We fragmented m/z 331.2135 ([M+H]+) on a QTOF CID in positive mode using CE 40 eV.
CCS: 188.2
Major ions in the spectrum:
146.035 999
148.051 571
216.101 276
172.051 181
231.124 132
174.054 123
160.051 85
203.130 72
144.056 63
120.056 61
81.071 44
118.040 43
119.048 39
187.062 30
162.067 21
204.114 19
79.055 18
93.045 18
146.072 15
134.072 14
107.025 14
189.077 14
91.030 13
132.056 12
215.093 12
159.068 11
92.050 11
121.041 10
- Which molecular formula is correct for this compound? C18H26N4O2
- Which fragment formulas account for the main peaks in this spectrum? 231.124 C12H15N4O+, 172.051 C9H6N3O+, 160.051 C8H6N3O+, 148.051 C7H6N3O+, 146.035 C7H4N3O+
- What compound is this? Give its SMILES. CCCN(C(=O)c1cnn2ccncc12)C1CC(OCC)C1(C)C
